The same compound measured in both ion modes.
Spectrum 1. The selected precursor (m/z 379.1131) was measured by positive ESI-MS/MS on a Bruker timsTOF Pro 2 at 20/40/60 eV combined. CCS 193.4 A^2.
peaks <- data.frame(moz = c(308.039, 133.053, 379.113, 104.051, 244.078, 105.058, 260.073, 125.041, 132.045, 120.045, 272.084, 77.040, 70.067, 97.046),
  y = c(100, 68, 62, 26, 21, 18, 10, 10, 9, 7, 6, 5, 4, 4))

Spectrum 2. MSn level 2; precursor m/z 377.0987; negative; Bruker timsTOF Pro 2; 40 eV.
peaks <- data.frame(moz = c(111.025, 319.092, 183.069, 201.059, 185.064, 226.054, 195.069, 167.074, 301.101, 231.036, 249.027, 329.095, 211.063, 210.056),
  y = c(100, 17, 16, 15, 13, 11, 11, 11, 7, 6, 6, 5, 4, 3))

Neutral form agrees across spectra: 378.1058 from 379.1131 as [M+H]+, 378.1060 from 377.0987 as [M-H]-.
1. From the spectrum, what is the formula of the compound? C18H19FN2O4S
2. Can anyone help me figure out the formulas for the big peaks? from the [M+H]+ precursor, 308.039 C14H11FNO4S+, 244.078 C14H11FNO2+, 125.041 C7H6FO+, 97.046 C6H6F+, 70.067 C4H8N+
3. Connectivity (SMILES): O=S(=O)(c1ccc(NC(=O)COc2ccccc2F)cc1)N1CCCC1
